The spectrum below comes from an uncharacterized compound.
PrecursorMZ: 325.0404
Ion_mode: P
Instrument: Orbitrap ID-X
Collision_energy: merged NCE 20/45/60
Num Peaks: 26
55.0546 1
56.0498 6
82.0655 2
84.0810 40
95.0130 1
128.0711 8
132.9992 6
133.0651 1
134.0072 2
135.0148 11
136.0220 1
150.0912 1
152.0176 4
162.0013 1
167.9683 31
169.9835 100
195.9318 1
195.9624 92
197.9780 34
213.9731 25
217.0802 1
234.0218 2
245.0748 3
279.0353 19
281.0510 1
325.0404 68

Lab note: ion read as [M+H]+, so M = 325.0404 - 1.0073 = 324.0331 Da.
formula_candidates=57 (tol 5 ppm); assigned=C14H13ClN2O3S; error=-1.3 ppm; rdbe=9
Identify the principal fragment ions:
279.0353 C13H12ClN2OS+, loss of formic acid (or H2O + CO) (CH2O2)
197.9780 C8H5ClNOS+, loss of C6H9NO2
195.9624 C8H3ClNOS+, loss of C6H11NO2
169.9835 C7H5ClNS+, loss of C7H9NO3
167.9683 C7H3ClNS+, loss of C7H11NO3
135.0148 C7H5NS+, loss of C7H9ClNO3
132.9992 C7H3NS+, loss of C7H11ClNO3
128.0711 C6H10NO2+, loss of C8H4ClNOS
84.0810 C5H10N+, loss of C9H4ClNO3S; tetrahydropyridinium (piperidine type)
Likely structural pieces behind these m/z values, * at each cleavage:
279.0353 *C1CCCCN1C(=O)c1sc2ncccc2c1Cl
197.9780 *C(=O)c1sc2ncccc2c1Cl
195.9624 *C(=O)c1sc2ncccc2c1Cl
169.9835 *c1sc2ncccc2c1Cl
We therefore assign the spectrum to O=C(O)C1CCCCN1C(=O)c1sc2ncccc2c1Cl, a compound of formula C14H13ClN2O3S.
